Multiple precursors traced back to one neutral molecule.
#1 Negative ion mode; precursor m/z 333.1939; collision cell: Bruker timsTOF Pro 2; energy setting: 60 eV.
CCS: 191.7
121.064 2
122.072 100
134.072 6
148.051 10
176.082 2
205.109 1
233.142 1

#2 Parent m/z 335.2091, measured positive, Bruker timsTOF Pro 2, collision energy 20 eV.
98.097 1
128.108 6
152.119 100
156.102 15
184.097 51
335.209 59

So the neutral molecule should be 334.2012 from 333.1939 as [M-H]-; 334.2018 from 335.2091 as [M+H]+.
{"formula": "C17H26N4O3", "fragments": "from the [M+H]+ precursor, 184.097 C9H14NO3+, 156.102 C8H14NO2+, 152.119 C8H14N3+, 128.108 C7H14NO+", "smiles": "CCn1nc(NC(=O)CN2CCCCC(OC)C2=O)cc1C1CC1"}
